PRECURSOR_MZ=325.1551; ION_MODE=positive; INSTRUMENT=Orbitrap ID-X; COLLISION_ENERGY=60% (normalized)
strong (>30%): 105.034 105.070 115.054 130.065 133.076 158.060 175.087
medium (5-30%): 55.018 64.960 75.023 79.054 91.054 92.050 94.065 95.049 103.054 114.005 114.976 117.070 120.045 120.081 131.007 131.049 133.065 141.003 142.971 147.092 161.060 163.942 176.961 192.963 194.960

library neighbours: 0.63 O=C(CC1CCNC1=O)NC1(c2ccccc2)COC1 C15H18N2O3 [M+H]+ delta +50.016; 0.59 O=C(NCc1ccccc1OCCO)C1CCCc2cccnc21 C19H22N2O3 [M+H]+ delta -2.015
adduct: [M+H]+
formula: C19H20N2O3
precursor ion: C19H21N2O3+
